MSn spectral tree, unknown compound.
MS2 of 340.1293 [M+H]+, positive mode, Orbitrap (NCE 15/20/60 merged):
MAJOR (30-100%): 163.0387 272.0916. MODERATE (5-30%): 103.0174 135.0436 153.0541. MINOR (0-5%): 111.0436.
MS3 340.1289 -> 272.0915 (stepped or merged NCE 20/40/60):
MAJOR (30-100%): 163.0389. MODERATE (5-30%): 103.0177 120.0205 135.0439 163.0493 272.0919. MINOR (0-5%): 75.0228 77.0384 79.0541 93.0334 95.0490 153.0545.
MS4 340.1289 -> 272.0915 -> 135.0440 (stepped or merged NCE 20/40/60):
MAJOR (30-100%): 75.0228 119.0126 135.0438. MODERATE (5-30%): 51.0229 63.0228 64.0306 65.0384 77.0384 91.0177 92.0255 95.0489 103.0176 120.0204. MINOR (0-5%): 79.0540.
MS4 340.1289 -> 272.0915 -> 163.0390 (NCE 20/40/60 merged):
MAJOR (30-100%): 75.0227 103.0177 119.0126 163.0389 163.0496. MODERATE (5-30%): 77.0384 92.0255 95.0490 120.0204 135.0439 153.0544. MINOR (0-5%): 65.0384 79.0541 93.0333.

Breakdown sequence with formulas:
C18H18N3O4+ -(C3H4N2)-> C15H14NO4+ -(C7H7NO2)-> C8H7O2+
C18H18N3O4+ -(C3H4N2)-> C15H14NO4+ -(C6H7NO)-> C9H7O3+
State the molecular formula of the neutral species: C18H17N3O4
Enter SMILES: C(CNC(=O)c1ccc(C(=O)OC)cc1)(c1ccco1)n1cccn1
